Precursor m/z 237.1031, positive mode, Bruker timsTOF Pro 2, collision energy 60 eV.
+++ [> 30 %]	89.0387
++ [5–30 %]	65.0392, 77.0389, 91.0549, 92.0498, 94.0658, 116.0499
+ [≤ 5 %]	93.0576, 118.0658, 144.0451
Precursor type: [M+H]+. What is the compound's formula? C15H12N2O. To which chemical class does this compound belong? Benzenoids / Benzene and substituted derivatives. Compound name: N-Phenyl-1H-indole-2-carboxamide. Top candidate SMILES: O=C(Nc1ccccc1)c1cc2ccccc2[nH]1.
